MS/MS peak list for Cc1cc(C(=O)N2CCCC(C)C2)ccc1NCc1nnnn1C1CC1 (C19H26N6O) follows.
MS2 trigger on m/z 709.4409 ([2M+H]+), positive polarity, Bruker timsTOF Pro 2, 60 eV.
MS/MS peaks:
STRONG (30-100%):
245.1664, 272.1765
MEDIUM (5-30%):
355.2246, 148.0767, 173.0723
WEAK (0-5%):
256.1201
Ion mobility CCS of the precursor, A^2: 261.6
